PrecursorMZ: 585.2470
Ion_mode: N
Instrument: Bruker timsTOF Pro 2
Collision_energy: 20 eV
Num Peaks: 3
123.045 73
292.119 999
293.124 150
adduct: [2M-H]-
neutral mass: 293.1263
formula: C15H19NO5
precursor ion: C30H37N2O10-
name: 1-[2-(3-methoxyphenoxy)acetyl]-2-methylpyrrolidine-2-carboxylic acid
smiles: CC1(C(=O)O)CCCN1C(=O)COc1cccc(OC)c1
